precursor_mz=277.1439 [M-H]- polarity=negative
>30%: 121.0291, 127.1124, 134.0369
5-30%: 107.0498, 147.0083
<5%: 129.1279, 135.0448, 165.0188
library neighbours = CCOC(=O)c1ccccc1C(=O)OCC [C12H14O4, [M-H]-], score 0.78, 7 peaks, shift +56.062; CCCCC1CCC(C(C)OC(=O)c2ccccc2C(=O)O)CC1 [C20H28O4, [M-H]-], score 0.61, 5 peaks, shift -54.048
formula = C16H22O4
fragments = 147.0083 C8H3O3-, 134.0369 C8H6O2-, 127.1124 C8H15O-, 121.0291 C7H5O2-, 107.0498 C7H7O-
class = Benzenoids > Benzene and substituted derivatives > Benzoic acids and derivatives
groups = carboxylic acid; ester; benzene ring
smiles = CCCCC(CC)COC(=O)c1ccccc1C(=O)O
name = 2-[(2~{S})-2-ethylhexoxy]carbonylbenzoic acid
reported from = Eichhornia crassipes, Artemisia baldshuanica
instrument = Orbitrap ID-X
collision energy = 30% (normalized)
